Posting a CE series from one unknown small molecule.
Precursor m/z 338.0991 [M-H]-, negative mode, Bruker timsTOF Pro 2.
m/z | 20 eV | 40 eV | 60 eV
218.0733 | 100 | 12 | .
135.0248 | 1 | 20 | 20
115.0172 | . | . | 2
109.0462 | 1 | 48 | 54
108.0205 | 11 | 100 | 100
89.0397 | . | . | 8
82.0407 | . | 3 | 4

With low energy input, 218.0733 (C11H9FN3O-) is the prominent product ion; with high energy input, 108.0205 (C4H2N3O-) is.
Formula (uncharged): C15H18FN3O3S
SMILES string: CCS(=O)(=O)CCn1ccc(NC(=O)Cc2cccc(F)c2)n1
Name: N-{1-[2-(ethanesulfonyl)ethyl]-1H-pyrazol-3-yl}-2-(3-fluorophenyl)acetamide
